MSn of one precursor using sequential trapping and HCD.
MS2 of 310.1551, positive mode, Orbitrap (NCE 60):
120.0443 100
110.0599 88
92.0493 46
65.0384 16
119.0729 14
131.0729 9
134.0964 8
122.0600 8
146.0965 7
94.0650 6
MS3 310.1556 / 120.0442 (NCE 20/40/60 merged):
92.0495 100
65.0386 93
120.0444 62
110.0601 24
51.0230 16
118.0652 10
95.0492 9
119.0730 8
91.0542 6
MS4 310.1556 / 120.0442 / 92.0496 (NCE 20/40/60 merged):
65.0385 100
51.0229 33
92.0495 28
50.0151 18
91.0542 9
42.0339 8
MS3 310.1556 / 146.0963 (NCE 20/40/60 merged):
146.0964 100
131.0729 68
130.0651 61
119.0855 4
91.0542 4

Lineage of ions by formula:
C18H20N3O2+, minus C11H14N2O gives C7H6NO+, minus CO gives C6H6N+
C18H20N3O2+, minus C8H8N2O2 gives C10H12N+
{"adduct": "[M+H]+", "formula": "C18H19N3O2", "smiles": "Cc1ccc(N2CCN(C(=O)c3ccc(C)nc3)CC2=O)cc1"}
